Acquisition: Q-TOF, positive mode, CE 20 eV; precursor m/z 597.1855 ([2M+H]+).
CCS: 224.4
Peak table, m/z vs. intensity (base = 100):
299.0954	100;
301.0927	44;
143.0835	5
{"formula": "C14H16ClFN2O2", "smiles": "CC(NC(=O)C1CCCC(=O)N1)c1ccc(F)cc1Cl"}
